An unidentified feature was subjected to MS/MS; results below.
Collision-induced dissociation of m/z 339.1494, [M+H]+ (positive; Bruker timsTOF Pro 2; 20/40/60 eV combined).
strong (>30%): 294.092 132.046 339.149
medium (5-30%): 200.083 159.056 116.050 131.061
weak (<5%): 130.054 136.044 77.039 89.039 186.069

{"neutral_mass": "338.1413", "neutral_losses": "C2H7N (dimethylamine or ethylamine) to 294.092", "formula": "C15H22N4O3S", "smiles": "CCS(=O)(=O)NC(C)c1nc(-c2ccc(CN(C)C)cc2)no1"}
